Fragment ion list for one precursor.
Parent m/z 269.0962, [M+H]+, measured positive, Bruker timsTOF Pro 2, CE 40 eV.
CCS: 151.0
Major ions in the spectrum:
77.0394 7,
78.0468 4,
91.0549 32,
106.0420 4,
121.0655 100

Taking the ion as [M+H]+, the neutral mass is 269.0962 - 1.0073 = 268.0889 Da.
29 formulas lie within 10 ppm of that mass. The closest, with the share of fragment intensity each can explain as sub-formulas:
C20H12O +0.4 ppm, 100%
C12H13F5O +1.0 ppm, 100%
C12H16N2O3S +2.8 ppm, 100%
C17H13FO2 -3.9 ppm, 100%
C14H14F2O3 -8.1 ppm, 100%
Spectrum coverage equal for C12H16N2O3S and C20H12O. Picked C12H16N2O3S, +2.8 ppm, RDBE 6.
Product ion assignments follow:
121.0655 C8H9O+, loss of C4H8N2O2S
106.0420 C7H6O+, loss of C5H11N2O2S
91.0549 C7H7+, loss of C5H10N2O3S; benzyl/tropylium
78.0468 C6H6+, loss of C6H11N2O3S
77.0394 C6H5+, loss of C6H12N2O3S; phenyl
Conclusion: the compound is CNC(=O)NC(=O)CSCc1cccc(OC)c1, formula C12H16N2O3S.
